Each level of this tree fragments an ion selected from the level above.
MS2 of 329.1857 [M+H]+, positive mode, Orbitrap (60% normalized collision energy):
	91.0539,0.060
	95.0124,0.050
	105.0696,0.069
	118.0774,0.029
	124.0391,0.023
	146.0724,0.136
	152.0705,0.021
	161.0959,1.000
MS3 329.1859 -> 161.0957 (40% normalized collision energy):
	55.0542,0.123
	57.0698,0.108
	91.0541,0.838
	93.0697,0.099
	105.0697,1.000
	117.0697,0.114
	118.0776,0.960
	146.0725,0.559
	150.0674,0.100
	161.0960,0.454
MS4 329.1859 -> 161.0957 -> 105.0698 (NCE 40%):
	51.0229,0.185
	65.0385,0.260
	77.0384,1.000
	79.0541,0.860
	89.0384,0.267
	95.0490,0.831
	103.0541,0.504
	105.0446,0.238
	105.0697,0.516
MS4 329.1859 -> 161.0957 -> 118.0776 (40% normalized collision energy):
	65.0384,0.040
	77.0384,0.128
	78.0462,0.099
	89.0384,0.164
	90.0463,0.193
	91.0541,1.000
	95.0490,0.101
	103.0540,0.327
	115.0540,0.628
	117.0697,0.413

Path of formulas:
C19H25N2O3+ -(C8H12N2O2)-> C11H13O+ -(C3H4O)-> C8H9+
C19H25N2O3+ -(C8H12N2O2)-> C11H13O+ -(C2H3O)-> C9H10+
1. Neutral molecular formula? C19H24N2O3
2. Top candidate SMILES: CC(C)(C)c1ccc(C(=O)NCCCNC(=O)c2ccco2)cc1
